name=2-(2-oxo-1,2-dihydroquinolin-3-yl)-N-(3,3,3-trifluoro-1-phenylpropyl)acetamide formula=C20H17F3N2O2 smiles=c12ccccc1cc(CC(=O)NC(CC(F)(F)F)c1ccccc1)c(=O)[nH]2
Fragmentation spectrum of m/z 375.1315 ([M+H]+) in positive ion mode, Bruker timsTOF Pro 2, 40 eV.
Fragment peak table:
high | 158.0604
mid | 109.0451 130.0652 186.0552
low | 173.0575
